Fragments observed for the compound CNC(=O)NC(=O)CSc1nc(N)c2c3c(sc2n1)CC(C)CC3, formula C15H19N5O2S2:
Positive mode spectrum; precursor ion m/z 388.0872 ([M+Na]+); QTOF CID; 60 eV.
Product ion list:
strong (>30%): 205.0798
medium (5-30%): 264.0620 163.0330
weak (<5%): 292.0600 218.0752
